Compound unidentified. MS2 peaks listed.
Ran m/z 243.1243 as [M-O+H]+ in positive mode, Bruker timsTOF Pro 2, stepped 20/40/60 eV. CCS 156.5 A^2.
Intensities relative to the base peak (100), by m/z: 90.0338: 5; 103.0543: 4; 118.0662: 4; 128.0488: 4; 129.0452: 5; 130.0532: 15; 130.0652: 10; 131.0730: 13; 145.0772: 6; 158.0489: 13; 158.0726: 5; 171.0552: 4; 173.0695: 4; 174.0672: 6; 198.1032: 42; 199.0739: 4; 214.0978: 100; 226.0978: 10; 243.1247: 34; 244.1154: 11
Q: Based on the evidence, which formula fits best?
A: C13H14N4O2
Q: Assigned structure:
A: Cc1ccc2nc(N3CCNC(=O)C3)cc(=O)n2c1
